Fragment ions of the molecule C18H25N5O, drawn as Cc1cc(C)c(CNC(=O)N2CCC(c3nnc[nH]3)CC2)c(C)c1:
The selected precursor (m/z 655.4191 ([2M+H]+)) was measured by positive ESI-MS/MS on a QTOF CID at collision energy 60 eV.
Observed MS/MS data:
m/z 133.1014 (100) / m/z 179.0922 (13) / m/z 151.0993 (7) / m/z 153.1129 (3) / m/z 108.0556 (2)
Collision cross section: 260.7
